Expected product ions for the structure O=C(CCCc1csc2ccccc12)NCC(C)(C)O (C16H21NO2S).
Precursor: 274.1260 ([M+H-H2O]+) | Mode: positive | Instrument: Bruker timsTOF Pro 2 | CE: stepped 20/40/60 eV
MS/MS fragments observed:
274.1264(52) [C16H20NOS+], 203.0532(97) [C12H11OS+], 185.0421(24) [C12H9S+], 175.0584(22) [C11H11S+], 147.0269(100) [C9H7S+], 134.0190(14) [C8H6S+], 72.0809(32) [C4H10N+]
